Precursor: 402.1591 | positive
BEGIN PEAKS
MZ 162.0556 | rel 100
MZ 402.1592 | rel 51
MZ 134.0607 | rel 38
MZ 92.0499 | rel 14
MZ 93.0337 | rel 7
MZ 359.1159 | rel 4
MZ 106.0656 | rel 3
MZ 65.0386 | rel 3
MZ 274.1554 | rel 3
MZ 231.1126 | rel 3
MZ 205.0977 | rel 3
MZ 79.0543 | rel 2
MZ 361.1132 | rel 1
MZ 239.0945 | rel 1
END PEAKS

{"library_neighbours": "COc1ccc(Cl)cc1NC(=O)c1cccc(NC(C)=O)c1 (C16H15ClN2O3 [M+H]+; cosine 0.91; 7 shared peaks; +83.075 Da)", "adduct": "[M+H]+", "formula": "C21H24ClN3O3", "fragments": "162.0556 C9H8NO2+, 134.0607 C8H8NO+, 92.0499 C6H6N+", "smiles": "CC(=O)Nc1cccc(C(=O)N2CCN(CCOc3ccc(Cl)cc3)CC2)c1", "instrument": "Bruker timsTOF Pro 2", "collision_energy": "stepped 20/40/60 eV", "ccs": "203.2"}
